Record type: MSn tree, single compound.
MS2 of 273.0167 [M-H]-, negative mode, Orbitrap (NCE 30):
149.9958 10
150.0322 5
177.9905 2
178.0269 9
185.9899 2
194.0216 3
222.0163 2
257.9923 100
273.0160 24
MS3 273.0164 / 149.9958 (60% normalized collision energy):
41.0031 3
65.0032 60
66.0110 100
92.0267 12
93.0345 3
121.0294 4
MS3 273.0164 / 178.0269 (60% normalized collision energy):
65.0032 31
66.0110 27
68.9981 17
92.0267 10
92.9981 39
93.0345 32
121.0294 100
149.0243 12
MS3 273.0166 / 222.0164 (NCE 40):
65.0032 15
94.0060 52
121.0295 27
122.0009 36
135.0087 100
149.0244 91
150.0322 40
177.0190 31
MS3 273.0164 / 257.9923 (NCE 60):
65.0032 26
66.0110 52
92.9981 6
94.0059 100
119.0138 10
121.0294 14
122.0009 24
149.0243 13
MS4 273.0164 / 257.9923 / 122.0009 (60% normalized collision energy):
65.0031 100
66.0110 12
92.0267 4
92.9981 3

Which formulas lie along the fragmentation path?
C11H10ClO6-, minus C4H8ClO2 gives C7H2O4-
C11H10ClO6-, minus C2H4ClO2 gives C9H6O4-
C11H10ClO6-, minus CH4Cl gives C10H6O6-
C11H10ClO6-, minus CH3 gives C10H7ClO6-, minus C4H5ClO3 gives C6H2O3-
- Write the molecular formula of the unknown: C11H11ClO6
- Which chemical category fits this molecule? Benzenoids > Benzene and substituted derivatives > Benzoic acids and derivatives
- Structure, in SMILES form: COc1c(O)c(Cl)c2c(c1O)C(=O)OC(C)C2O
- Name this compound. 5-chloro-4,6,8-trihydroxy-7-methoxy-3-methyl-3,4-dihydroisochromen-1-one
